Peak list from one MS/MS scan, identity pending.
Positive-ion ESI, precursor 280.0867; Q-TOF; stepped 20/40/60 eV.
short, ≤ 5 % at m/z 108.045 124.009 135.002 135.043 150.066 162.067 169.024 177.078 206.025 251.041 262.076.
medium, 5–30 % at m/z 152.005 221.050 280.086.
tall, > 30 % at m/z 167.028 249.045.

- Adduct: [M+H]+
- Proposed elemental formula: C11H13N5O2S
- Compound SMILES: CNC(=O)CSc1nncn1-c1ccc(OC)nc1
- Name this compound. 2-{[4-(6-methoxypyridin-3-yl)-4H-1,2,4-triazol-3-yl]sulfanyl}-N-methylacetamide
